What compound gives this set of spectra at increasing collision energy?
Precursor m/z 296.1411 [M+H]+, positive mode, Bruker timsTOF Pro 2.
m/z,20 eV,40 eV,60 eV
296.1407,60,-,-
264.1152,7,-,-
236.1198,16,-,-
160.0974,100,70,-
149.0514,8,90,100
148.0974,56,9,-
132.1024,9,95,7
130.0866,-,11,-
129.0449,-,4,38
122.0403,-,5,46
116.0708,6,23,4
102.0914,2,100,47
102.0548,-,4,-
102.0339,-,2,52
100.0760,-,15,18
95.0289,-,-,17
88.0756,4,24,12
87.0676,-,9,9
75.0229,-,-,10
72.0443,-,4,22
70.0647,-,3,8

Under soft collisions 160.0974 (C7H14NO3+) leads; under hard collisions 149.0514 (C8H6FN2+) leads.
Which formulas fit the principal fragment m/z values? 236.1198 C12H15FN3O+; 160.0974 C7H14NO3+; 149.0514 C8H6FN2+; 148.0974 C6H14NO3+; 132.1024 C6H14NO2+; 130.0866 C6H12NO2+; 129.0449 C8H5N2+; 116.0708 C5H10NO2+. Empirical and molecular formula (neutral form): C14H18FN3O3. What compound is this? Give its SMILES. c12nc(CN(CCOC)CC(=O)OC)[nH]c1cccc2F.
